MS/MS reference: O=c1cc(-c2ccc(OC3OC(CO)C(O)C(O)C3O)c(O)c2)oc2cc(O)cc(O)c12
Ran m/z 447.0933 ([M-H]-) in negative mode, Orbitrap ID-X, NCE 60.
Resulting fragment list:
[[133.0292,16] C8H5O2-, [151.0033,15] C7H3O4-, [175.0395,8] C10H7O3-, [199.0392,6], [217.0495,5] C12H9O4-, [256.0364,8] C14H8O5-, [284.0311,7] C15H8O6-, [285.0390,100] C15H9O6-]
